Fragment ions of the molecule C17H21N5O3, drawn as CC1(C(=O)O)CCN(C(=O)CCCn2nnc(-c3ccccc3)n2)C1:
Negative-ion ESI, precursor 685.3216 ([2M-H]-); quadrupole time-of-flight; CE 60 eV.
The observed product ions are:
+++, 30-100%: 128.0737, 145.0514 [C7H5N4-], 314.1511
++, 5-30%: 117.0456, 121.0288 [C7H5O2-], 342.1573 [C17H20N5O3-]
CCS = 258.3
